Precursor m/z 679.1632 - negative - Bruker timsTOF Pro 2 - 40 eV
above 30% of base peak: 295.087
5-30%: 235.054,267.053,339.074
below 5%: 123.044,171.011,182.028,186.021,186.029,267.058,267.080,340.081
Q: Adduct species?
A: [2M-H]-
Q: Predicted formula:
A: C13H16N4O5S
Q: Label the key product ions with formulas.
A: 295.087 C12H15N4O3S-
Q: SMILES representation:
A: CCn1cc(CNS(=O)(=O)c2ccc(OC)c(C(=O)O)c2)nn1
